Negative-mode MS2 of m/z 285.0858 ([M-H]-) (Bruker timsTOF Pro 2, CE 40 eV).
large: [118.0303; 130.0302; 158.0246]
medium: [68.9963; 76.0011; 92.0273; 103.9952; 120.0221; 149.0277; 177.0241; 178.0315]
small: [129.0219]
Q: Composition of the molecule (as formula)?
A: C13H13F3N2O2
Q: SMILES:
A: C(CC#N)COc1ccc(C(=O)NCC(F)(F)F)cc1
